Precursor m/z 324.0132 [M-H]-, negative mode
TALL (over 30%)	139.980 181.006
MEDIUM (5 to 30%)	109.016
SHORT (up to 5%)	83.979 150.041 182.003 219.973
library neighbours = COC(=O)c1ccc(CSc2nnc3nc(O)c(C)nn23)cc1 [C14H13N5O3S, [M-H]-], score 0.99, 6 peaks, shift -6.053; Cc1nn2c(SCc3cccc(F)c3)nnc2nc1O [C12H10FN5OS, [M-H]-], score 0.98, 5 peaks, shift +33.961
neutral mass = 325.0200
formula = C12H9ClFN5OS
fragments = 181.006 C5H3N5OS-
smiles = n12nc(C)c(O)nc1nnc2SCc1cc(Cl)ccc1F
instrument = Bruker timsTOF Pro 2
collision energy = 40 eV
ccs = 169.1
